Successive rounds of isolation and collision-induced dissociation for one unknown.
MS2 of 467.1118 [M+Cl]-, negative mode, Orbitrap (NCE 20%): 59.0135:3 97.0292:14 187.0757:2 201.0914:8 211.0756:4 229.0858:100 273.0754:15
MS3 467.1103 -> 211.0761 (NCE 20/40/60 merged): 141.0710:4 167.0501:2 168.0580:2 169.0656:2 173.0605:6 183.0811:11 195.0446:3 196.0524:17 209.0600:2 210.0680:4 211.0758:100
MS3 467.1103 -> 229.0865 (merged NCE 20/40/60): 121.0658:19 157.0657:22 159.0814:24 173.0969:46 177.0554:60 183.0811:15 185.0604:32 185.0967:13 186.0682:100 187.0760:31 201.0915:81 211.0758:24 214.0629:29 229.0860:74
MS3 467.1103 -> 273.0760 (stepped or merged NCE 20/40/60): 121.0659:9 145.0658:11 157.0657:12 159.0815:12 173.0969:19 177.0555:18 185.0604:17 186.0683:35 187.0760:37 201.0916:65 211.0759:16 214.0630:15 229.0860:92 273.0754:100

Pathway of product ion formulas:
C22H24ClO9- -(C8H13ClO7)-> C14H11O2-
C22H24ClO9- -(C8H11ClO6)-> C14H13O3-
C22H24ClO9- -(C7H11ClO4)-> C15H13O5-
formula	C22H24O9
class	Prenol lipids / Terpene lactones
smiles	C=C1C(=O)OC2C1C(OC(=O)C(=CC)COC(C)=O)C(O)C(C)=C1C(=O)C3OC3(C)C12
